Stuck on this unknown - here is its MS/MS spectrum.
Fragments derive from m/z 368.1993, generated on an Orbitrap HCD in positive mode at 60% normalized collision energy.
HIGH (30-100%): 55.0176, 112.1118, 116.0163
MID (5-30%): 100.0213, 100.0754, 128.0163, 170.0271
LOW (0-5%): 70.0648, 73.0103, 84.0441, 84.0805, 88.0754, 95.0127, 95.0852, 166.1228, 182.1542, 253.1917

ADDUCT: [M+H]+
FRAGMENTS: 116.0163 C4H6NOS+, 112.1118 C7H14N+, 55.0176 C3H3O+
FORMULA: C18H29N3O3S
SMILES: Cc1csc(=O)n1CCC(=O)N1CCC(CCN2CCOCC2)CC1
